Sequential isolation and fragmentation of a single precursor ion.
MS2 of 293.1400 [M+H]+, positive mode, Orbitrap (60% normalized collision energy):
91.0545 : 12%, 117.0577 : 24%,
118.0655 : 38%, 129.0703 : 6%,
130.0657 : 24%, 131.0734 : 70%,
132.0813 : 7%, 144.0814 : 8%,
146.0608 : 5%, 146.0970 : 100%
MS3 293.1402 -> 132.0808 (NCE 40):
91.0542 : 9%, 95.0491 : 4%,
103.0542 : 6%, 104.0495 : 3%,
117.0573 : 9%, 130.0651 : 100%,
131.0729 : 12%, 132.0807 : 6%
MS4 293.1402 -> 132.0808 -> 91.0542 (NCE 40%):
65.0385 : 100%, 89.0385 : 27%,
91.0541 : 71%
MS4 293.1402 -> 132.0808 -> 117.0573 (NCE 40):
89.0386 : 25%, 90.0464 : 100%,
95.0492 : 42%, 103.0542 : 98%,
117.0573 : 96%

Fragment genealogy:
C17H17N4O+ -(C8H7N3O)-> C9H10N+ -(C2H3N)-> C7H7+
C17H17N4O+ -(C8H7N3O)-> C9H10N+ -(CH3)-> C8H7N+
Give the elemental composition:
C17H16N4O
Top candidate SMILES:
CC1Cc2ccccc2N1C(=O)Cn1nnc2ccccc21
Common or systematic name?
2-(1H-benzotriazol-1-yl)-1-(2-methyl-2,3-dihydro-1H-indol-1-yl)ethanone
